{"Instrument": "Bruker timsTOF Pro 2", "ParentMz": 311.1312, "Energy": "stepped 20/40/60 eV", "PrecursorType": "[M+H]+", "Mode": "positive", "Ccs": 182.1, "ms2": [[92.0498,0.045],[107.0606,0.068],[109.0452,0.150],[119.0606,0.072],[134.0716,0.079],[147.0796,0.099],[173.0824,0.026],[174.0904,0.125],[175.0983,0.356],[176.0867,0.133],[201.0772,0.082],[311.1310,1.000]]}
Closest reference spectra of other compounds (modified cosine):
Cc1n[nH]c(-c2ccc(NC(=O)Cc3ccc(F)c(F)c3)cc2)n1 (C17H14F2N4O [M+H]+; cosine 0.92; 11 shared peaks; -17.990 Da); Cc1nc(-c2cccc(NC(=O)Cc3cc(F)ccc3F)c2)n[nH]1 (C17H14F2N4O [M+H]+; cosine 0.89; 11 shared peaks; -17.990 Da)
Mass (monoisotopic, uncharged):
310.1230
From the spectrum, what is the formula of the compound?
C17H15FN4O
Main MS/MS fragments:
201.0772 C10H9N4O+; 175.0983 C9H11N4+; 109.0452 C7H6F+; 92.0498 C6H6N+
Fingerprint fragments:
109.0452 = fluorobenzyl
SMILES:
Cc1n[nH]c(-c2ccc(NC(=O)Cc3cccc(F)c3)cc2)n1
